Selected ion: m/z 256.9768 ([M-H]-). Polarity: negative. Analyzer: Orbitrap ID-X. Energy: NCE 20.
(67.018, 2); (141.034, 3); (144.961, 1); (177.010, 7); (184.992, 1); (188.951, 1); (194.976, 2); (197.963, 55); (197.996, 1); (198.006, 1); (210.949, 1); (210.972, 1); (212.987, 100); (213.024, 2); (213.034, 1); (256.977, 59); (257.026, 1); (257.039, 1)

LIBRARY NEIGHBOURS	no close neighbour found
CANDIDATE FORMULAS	C5H9Cl2N4O2P (+0.2 ppm), C7H6ClF3N2OS (-0.3 ppm), C9H6O7S (+2.5 ppm), C11H8Cl2O3 (-3.8 ppm); 15 CHNOPSFCl formulas within 5 ppm
FORMULA	C11H8Cl2O3
SMILES	Clc1cc(C(=O)C2CC2C(=O)O)ccc1Cl
